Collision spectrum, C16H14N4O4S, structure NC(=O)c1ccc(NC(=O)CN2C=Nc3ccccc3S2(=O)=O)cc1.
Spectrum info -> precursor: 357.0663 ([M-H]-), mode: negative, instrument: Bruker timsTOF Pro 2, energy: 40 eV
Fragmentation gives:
strong (>30%): 181.007 [C7H5N2O2S-]
medium (5-30%): 117.046 [C7H5N2-] 131.062 [C8H7N2-] 160.052 [C8H6N3O-]
weak (<5%): 135.056 [C7H7N2O-] 211.088 221.003 [C9H5N2O3S-]
